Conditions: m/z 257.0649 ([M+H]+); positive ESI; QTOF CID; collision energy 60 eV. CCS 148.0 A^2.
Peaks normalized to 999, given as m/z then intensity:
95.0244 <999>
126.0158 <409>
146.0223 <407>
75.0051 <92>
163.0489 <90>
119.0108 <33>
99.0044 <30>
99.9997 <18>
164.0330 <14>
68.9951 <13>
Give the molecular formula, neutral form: C10H7F3N4O
Translate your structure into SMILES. O=C(Nc1cc(C(F)(F)F)ccn1)c1cc[nH]n1
